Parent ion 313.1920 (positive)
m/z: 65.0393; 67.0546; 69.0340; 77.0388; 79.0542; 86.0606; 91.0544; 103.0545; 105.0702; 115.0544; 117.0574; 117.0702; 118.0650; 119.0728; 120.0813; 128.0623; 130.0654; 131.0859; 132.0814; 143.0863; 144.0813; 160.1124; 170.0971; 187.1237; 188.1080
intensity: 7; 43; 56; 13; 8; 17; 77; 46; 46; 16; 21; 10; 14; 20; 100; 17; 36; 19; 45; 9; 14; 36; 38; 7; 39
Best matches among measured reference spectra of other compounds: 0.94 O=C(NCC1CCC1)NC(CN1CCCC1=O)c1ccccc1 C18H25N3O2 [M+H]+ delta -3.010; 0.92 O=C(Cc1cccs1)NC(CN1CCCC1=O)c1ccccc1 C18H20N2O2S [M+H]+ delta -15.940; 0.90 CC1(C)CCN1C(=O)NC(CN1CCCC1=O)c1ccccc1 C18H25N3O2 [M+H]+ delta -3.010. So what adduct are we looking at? [M+H]+. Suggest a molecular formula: C19H24N2O2. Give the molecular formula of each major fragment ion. 120.0813 C8H10N+, 105.0702 C8H9+, 103.0545 C8H7+, 91.0544 C7H7+, 69.0340 C4H5O+. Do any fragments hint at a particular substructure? 91.0544 = benzyl/tropylium. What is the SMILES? O=C(CC1C=CCC1)NC(CN1CCCC1=O)c1ccccc1. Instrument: Bruker timsTOF Pro 2. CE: 60 eV. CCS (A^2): 175.2.
